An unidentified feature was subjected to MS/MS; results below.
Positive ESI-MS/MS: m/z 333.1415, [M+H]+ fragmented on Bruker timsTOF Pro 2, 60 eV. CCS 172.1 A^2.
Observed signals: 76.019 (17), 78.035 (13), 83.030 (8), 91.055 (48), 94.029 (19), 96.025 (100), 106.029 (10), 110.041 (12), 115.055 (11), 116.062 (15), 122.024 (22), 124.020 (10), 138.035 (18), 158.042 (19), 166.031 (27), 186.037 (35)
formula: C18H18F2N2O2
smiles: CC1c2ccccc2CCN1C(=O)c1cccnc1OCC(F)F
